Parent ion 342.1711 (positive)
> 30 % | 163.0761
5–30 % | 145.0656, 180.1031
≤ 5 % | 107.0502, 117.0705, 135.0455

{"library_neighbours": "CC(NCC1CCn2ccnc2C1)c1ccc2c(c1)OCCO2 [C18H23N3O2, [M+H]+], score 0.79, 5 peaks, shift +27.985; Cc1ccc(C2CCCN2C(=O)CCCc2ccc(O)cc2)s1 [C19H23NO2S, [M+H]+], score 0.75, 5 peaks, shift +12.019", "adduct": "[M+H]+", "formula": "C20H23NO4", "precursor_ion": "C20H24NO4+", "groups": "alcohol; secondary amine; benzene ring", "smiles": "OCC1(NCc2cccc3c2OCCCO3)CCOc2ccccc21", "name": "(4-{[(3,4-dihydro-2H-1,5-benzodioxepin-6-yl)methyl]amino}-3,4-dihydro-2H-1-benzopyran-4-yl)methanol", "instrument": "Bruker timsTOF Pro 2", "collision_energy": "20 eV", "ccs": "178.8"}
